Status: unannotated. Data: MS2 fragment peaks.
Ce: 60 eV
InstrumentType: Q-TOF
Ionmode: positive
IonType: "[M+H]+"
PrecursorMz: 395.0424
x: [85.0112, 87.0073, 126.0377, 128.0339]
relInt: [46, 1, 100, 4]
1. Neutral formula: C17H19BrN2O2S
2. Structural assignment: Cc1nc(C)c(CN2CC(C(=O)O)C(c3ccc(Br)cc3)C2)s1
